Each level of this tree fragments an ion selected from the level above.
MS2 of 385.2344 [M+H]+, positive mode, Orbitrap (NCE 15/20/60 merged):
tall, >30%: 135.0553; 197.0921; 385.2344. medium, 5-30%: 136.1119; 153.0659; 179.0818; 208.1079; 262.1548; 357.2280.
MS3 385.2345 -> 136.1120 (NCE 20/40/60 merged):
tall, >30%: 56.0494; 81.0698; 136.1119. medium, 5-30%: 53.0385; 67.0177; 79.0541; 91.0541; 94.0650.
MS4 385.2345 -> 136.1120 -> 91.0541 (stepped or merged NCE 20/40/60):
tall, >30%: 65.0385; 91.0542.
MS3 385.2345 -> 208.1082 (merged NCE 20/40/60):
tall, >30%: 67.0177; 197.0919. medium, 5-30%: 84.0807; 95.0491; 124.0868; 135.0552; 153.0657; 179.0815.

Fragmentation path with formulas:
C20H29N6O2+ -(C10H15N3)-> C10H14N3O2+
1. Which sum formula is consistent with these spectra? C20H28N6O2
2. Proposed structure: CC1Cc2c(C(=O)N3CCC(n4nnc5c4CCCC5)CC3)n[nH]c2C(C)O1
